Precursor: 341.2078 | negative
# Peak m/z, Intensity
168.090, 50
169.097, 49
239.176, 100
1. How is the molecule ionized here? [M-H]-
2. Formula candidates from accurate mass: C17H30N2O5 (-1.2 ppm), C23H28F2 (-2.4 ppm), C10H30N8O3S (-3.2 ppm), C14H31FN2O6 (-4.5 ppm); 14 CHNOPSFCl formulas within 5 ppm
3. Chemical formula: C17H30N2O5
4. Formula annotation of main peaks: 239.176 C13H23N2O2-; 169.097 C8H13N2O2-; 168.090 C8H12N2O2-
5. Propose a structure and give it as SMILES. CCOC(=O)C1OC1C(=O)NC(CC(C)C)C(=O)NCCC(C)C
6. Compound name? Aloxistatin
7. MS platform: Orbitrap ID-X
8. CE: 30% (normalized)
